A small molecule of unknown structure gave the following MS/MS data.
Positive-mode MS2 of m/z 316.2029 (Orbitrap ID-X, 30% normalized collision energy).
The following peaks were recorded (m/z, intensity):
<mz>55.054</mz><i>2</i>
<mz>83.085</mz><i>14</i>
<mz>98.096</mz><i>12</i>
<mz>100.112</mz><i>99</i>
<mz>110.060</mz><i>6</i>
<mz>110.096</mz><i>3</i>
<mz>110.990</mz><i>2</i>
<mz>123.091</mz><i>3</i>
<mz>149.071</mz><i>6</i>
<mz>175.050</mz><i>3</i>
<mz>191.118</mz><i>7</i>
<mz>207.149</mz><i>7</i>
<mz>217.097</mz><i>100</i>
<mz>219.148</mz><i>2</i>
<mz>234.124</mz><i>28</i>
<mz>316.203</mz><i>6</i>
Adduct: [M+H]+
Neutral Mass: 315.1947
Fragments: 234.124 C12H16N3O2+; 217.097 C12H13N2O2+; 100.112 C6H14N+; 98.096 C6H12N+; 83.085 C6H11+
Formula: C18H25N3O2
Groups: amide, urea, benzene ring
Smiles: Cc1ccc(NC(=O)NC2CCCCC2)cc1NC(=O)C1CC1
Name: N-(5-{[(cyclohexylamino)carbonyl]amino}-2-methylphenyl)cyclopropanecarboxamide
